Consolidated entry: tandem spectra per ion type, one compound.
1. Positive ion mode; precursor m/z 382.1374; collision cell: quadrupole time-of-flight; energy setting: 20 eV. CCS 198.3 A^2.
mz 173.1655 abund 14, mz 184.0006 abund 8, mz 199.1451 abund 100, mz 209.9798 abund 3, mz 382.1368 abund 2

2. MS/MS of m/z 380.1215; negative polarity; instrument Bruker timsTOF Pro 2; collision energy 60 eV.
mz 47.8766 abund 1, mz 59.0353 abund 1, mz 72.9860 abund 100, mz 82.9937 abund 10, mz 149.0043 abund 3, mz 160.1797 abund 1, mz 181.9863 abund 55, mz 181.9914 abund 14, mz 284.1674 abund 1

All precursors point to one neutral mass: 381.1301 from 382.1374 as [M+H]+; 381.1288 from 380.1215 as [M-H]-.
- Neutral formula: C16H23N5O2S2
- Exercise: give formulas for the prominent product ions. from the [M+H]+ precursor, 209.9798 C7H4N3OS2+, 199.1451 C10H19N2O2+, 184.0006 C6H6N3S2+, 173.1655 C9H21N2O+
- Molecular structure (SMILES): CC(C)CN1CCOC(CNC(=O)Nc2nnc(-c3ccsc3)s2)C1
- Exam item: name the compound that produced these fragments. 1-{[4-(2-methylpropyl)morpholin-2-yl]methyl}-3-[5-(thiophen-3-yl)-1,3,4-thiadiazol-2-yl]urea
